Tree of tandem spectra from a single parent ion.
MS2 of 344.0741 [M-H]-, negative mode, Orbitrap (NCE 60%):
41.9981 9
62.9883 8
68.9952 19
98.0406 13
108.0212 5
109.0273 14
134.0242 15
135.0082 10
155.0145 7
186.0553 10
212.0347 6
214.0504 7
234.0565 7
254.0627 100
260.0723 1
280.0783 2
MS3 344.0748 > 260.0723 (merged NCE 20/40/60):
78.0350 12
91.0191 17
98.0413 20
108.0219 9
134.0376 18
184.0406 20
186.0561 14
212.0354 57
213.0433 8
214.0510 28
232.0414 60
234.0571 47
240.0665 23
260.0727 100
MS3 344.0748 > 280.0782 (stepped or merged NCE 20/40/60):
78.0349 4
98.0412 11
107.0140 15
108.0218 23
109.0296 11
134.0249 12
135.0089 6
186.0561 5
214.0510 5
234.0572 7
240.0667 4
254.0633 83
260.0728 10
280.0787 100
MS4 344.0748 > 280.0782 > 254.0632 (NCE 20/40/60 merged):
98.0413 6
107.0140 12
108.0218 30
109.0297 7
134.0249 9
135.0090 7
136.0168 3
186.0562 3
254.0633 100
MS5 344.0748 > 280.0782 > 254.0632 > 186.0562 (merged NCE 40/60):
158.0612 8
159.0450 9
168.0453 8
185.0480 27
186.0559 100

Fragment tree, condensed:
C15H13F3NO5- -(CH2F2O2)-> C14H11FNO3-
C15H13F3NO5- -(CHFO2)-> C14H12F2NO3- -(C2H2)-> C12H10F2NO3- -(CH2F2O)-> C11H8NO2-
{"formula": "C15H14F3NO5", "smiles": "O=C(c1ccc2c(c1)OCCO2)N1CCC(C(=O)O)(C(F)(F)F)C1"}
